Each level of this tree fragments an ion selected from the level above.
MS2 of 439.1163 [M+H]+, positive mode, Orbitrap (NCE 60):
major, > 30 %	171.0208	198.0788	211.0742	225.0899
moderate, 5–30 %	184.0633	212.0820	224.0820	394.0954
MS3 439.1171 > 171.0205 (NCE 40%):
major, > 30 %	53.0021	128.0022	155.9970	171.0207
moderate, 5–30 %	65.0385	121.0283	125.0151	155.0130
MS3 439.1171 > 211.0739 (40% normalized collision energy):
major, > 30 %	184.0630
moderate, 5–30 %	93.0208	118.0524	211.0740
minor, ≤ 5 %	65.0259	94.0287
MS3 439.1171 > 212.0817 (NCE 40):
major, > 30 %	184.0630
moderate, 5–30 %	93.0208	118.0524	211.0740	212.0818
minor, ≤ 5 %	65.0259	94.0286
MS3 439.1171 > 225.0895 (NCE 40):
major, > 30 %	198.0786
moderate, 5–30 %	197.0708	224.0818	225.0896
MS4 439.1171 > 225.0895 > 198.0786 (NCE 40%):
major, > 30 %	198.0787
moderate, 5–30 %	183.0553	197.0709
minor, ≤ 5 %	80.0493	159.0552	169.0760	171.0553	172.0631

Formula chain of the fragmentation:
C22H20ClN4O4+ -(C14H12N4O2)-> C8H8ClO2+
C22H20ClN4O4+ -(C10H10ClNO3)-> C12H10N3O+
{"formula": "C22H19ClN4O4", "smiles": "COc1cc(CNc2cccc(-c3nc4ncccc4o3)c2)cc(Cl)c1OCC(N)=O"}
